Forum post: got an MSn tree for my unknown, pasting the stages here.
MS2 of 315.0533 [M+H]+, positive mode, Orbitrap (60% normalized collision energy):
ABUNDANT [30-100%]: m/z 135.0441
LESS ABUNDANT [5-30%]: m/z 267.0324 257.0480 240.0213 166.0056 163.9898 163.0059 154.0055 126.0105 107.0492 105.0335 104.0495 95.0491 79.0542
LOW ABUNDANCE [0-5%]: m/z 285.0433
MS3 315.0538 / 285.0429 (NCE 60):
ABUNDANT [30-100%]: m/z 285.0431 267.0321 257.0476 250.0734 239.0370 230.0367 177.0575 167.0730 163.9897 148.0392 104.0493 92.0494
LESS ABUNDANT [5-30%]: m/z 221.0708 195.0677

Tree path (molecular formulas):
C16H12ClN2O3+, minus CH2O gives C15H10ClN2O2+
Based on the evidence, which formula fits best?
C16H11ClN2O3
Structure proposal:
O=c1[nH]c(Cc2cccc3c2OCO3)nc2cc(Cl)ccc12
